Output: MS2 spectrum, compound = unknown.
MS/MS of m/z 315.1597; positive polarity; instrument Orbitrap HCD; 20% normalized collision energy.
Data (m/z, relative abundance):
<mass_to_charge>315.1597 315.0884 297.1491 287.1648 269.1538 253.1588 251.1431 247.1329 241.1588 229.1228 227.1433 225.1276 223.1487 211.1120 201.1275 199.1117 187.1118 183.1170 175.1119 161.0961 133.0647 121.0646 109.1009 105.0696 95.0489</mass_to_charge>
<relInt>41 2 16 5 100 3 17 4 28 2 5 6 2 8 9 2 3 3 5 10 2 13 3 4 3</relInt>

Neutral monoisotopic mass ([M+H]+): 315.1597 - 1.0073 = 314.1524 Da
5 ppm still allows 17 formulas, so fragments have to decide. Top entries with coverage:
C10H24FN4O4P +1.6 ppm, 91%
C19H22O4 +2.0 ppm, 100%
C9H20F2N6O4 +3.2 ppm, 91%
Most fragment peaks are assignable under C19H22O4, so it is kept (+2.0 ppm, RDBE 9).
Fragment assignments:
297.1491 C19H21O3+, loss of water (H2O)
269.1538 C18H21O2+, loss of CH2O2
251.1431 C18H19O+, loss of CH4O3
241.1588 C17H21O+, loss of C2H2O3
225.1276 C16H17O+, loss of C3H6O3
211.1120 C15H15O+, loss of C4H8O3
201.1275 C14H17O+, loss of C5H6O3
161.0961 C11H13O+, loss of C8H10O3
121.0646 C8H9O+, loss of C11H14O3
Fragmentation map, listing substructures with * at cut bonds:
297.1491 *CC1(C(=O)C(*)c2ccoc2)C(C)CCC2C(C)=CC(=O)CC21
121.0646 *CC1C(C)=CC(=O)CC1*
Answer: C19H22O4, O=C1C=C(C)C2CCC(C)C3(COC(c4ccoc4)C3=O)C2C1
